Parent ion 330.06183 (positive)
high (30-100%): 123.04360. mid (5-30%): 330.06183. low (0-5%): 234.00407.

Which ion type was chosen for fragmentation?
[M+H-H2O]+
Assigned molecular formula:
C17H17NO3S2
Which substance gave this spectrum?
N-(2-{[2,2'-bithiophene]-5-yl}-2-hydroxyethyl)-2,5-dimethylfuran-3-carboxamide
Predicted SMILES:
Cc1cc(C(=O)NCC(O)c2ccc(-c3cccs3)s2)c(C)o1
Which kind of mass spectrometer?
Orbitrap ID-X
CE:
NCE 15
